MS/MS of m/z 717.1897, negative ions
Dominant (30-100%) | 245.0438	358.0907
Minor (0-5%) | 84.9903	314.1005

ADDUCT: [2M-H]-
FORMULA: C16H16F3NO5
FRAGMENTS: 358.0907 C16H15F3NO5-, 314.1005 C15H15F3NO3-
SMILES: O=C(O)C1COCCN1C(=O)C1CC1c1ccccc1OC(F)(F)F
NAME: 4-{2-[2-(trifluoromethoxy)phenyl]cyclopropanecarbonyl}morpholine-3-carboxylic acid
INSTRUMENT: Bruker timsTOF Pro 2
COLLISION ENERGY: 40 eV
CCS: 245.1
